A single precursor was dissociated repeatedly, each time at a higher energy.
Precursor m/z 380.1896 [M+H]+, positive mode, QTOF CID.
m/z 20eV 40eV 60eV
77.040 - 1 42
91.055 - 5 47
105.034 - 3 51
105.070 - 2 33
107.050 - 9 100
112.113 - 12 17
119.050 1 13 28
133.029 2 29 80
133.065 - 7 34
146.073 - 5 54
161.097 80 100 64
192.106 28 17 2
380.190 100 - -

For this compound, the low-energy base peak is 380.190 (C20H30NO4S+) and the high-energy base peak is 107.050 (C7H7O+).
Fragments: 192.106 C8H18NO2S+; 161.097 C11H13O+; 146.073 C10H10O+; 133.065 C9H9O+; 133.029 C8H5O2+; 119.050 C8H7O+; 112.113 C7H14N+; 107.050 C7H7O+
Formula: C20H29NO4S
Smiles: CCCCN(C(=O)C1CC(C)(C)Oc2ccccc21)C1CCS(=O)(=O)C1
Name: N-butyl-N-(1,1-dioxo-1lambda6-thiolan-3-yl)-2,2-dimethyl-3,4-dihydro-2H-1-benzopyran-4-carboxamide
